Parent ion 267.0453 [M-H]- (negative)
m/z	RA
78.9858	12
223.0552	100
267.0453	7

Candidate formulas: C10H10FN4O2P (+0.1 ppm), C11H10ClFN4O (-0.5 ppm), C12H8N6S (-2.0 ppm), C11H12N2O4S (+3.0 ppm), C10H14ClFO5 (+4.5 ppm); 20 CHNOPSFCl formulas within 5 ppm
What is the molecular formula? C11H12N2O4S
Double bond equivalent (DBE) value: 7
Proposed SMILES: CS(=O)(=O)c1ncc(C#CCCCC(=O)O)cn1
Instrument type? Orbitrap ID-X
Energy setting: 15% (normalized)
